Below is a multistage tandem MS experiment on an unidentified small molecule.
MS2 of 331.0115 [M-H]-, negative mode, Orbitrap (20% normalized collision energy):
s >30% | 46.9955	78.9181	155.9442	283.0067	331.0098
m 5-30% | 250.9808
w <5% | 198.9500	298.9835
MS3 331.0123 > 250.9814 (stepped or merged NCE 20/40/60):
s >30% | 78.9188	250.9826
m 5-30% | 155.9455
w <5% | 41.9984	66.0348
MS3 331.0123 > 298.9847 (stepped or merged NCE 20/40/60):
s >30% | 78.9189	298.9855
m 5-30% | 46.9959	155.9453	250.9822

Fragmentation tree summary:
C12H16BrN2O2S- -(C2H8OS)-> C10H8BrN2O-
C12H16BrN2O2S- -(CH4O)-> C11H12BrN2OS-
1. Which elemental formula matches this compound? C12H17BrN2O2S
2. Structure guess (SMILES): c1c(Br)cncc1C(=O)NCC(CCSC)OC
